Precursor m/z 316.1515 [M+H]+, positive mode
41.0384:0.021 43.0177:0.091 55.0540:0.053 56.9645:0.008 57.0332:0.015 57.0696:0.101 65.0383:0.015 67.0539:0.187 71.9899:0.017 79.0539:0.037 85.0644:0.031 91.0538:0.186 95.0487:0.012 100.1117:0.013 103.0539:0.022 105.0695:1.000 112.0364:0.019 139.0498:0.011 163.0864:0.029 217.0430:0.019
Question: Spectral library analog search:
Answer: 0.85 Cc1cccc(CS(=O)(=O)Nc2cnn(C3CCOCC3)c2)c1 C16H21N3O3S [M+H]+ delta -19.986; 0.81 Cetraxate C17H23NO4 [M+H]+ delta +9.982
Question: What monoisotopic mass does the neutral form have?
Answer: 315.1446
Question: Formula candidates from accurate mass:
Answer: C16H20F3NO2 (-1.2 ppm), C11H26NO7P (-1.5 ppm), C19H22FNS (-4.7 ppm); 19 CHNOPSFCl formulas within 5 ppm
Question: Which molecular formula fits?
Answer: C16H20F3NO2
Question: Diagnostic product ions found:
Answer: 91.0538 = benzyl/tropylium, 57.0696 = butyl cation
Question: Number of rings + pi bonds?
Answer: 6
Question: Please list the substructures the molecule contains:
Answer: amide; benzene ring; trifluoromethyl
Question: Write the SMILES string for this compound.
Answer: O=C(CCc1ccccc1)N(CC(F)(F)F)C1CCOCC1
Question: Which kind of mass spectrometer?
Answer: Orbitrap ID-X
Question: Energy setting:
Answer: NCE 60%
